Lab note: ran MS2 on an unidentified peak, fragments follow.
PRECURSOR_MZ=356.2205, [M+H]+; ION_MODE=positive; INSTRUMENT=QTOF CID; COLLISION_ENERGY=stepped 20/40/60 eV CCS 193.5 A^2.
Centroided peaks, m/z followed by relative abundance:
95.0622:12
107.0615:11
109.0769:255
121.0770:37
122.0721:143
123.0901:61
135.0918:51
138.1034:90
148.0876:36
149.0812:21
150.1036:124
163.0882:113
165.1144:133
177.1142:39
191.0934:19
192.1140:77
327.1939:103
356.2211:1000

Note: [M+H]+ assumed; M = 356.2205 - 1.0073 = 355.2132 Da.
33 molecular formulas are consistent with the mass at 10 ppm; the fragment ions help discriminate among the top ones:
C15H26FN7O2 +0.1 ppm, 95%
C18H25N7O +3.3 ppm, 95%
C17H29N3O5 +7.0 ppm, 95%
C18H25N7O and C17H29N3O5 explain the fragments about equally well. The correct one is C18H25N7O (+3.3 ppm, RDBE 10).
Explaining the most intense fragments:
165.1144 C8H13N4+, loss of C10H13N3O
163.0882 C9H11N2O+, loss of C9H15N5
150.1036 C8H12N3+, loss of C10H14N4O
122.0721 C6H8N3+, loss of C12H18N4O
109.0769 C6H9N2+, loss of C12H17N5O
Substructure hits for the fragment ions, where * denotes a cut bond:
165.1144 *N1CCN(c2ncccn2)CC1
109.0769 *C(*)c1cnn(C)c1C
Assigned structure Cc1c(C2CNCC2C(=O)N2CCN(c3ncccn3)CC2)cnn1C; molecular formula C18H25N7O.
